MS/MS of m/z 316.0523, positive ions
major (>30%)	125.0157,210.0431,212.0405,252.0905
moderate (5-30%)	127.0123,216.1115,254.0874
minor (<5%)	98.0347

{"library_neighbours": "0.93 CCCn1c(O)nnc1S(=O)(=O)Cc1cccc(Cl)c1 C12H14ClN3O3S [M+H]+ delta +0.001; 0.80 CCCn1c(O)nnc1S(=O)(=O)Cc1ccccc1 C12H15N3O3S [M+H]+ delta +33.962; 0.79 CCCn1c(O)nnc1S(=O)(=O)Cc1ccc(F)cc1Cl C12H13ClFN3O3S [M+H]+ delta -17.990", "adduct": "[M+H]+", "candidate_formulas": "C12H14ClN3O3S (+1.9 ppm), C11H16Cl2FNO4 (+3.1 ppm), C8H14ClN3O8 (-6.1 ppm), C9H18ClN3O3S2 (-8.8 ppm); 68 CHNOPSFCl formulas within 10 ppm", "formula": "C12H14ClN3O3S", "smiles": "CCCn1c(O)nnc1S(=O)(=O)Cc1ccc(Cl)cc1", "name": "5-[(4-chlorophenyl)methanesulfonyl]-4-propyl-4H-1,2,4-triazol-3-ol", "instrument": "Bruker timsTOF Pro 2", "collision_energy": "20 eV", "ccs": "164.8"}
